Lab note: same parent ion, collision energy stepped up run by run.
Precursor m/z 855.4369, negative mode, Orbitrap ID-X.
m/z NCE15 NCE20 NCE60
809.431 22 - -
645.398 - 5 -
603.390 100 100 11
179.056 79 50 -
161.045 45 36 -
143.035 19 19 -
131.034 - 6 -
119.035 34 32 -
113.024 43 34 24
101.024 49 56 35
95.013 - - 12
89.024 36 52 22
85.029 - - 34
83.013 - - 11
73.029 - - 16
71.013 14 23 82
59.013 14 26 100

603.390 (C35H55O8-) dominates at low energy and 59.013 (C2H3O2-) at high energy.
Question: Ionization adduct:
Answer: [M+HCOO]-
Question: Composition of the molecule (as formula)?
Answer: C42H66O15
Question: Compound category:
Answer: Lipids and lipid-like molecules > Prenol lipids > Terpene glycosides
Question: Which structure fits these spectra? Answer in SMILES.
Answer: CC1CCC2(C(=O)OC3OC(CO)C(O)C(O)C3O)CCC3(C(=O)O)C(=CCC4C5(C)CCC(OC6OC(CO)C(O)C(O)C6O)C(C)(C)C5CCC43C)C2C1C
Question: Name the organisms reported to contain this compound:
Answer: Tetraena coccinea, Tetraena gaetula, Guettarda platypoda and 2 more
